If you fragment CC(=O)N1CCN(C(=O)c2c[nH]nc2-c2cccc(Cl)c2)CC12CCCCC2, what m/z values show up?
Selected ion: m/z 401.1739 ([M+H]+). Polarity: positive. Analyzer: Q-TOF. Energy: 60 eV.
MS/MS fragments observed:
- s (over 30%): 205.017 [C10H6ClN2O+]	178.006
- m (5 to 30%): 86.060 [C4H8NO+]	150.011	149.016	111.000 [C6H4Cl+]
- w (up to 5%): 142.054	95.086 [C7H11+]	162.012 [C9H5ClN+]	163.991	179.155 [C11H19N2+]	170.049	123.000
Collision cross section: 193.0
